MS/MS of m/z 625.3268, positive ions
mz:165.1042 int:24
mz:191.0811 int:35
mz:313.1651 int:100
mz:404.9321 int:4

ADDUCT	[2M+H]+
FORMULA	C17H20N4O2
GROUPS	methoxy; benzene ring; pyrazole
SMILES	c1(-c2ccccc2OC)noc(CC(C)c2c(C)n[nH]c2C)n1
INSTRUMENT	Bruker timsTOF Pro 2
COLLISION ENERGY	40 eV
CCS	238.9
